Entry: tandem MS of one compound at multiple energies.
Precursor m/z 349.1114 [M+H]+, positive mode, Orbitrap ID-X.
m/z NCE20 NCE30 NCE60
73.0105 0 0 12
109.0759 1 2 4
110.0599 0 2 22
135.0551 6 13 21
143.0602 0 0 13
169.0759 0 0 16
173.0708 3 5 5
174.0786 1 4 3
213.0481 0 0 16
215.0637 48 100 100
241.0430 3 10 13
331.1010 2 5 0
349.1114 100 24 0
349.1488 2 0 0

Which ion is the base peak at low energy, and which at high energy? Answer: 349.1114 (C19H17N4OS+) and 215.0637 (C12H11N2S+), respectively.
{"fragments": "241.0430 C13H9N2OS+; 215.0637 C12H11N2S+; 213.0481 C12H9N2S+; 135.0551 C7H7N2O+", "formula": "C19H16N4OS", "smiles": "Cc1ccnc(NC(=O)c2sc3nc(-c4ccccc4)cn3c2C)c1", "name": "SDCCGSBI-0133601.P001"}
